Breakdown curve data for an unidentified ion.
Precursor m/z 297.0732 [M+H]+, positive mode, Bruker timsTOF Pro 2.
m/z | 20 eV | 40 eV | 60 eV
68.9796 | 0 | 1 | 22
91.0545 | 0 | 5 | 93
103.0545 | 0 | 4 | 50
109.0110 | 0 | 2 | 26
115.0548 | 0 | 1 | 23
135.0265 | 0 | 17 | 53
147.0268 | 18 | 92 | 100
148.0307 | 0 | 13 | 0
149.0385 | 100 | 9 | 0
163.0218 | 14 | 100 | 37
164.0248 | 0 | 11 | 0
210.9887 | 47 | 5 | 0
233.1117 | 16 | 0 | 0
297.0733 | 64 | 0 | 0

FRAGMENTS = 210.9887 C9H7O2S2+; 147.0268 C9H7S+; 135.0265 C8H7S+
FORMULA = C13H16N2O2S2
SMILES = c12ccccc1sc(C)c2S(=O)(=O)N1CCC(N)C1
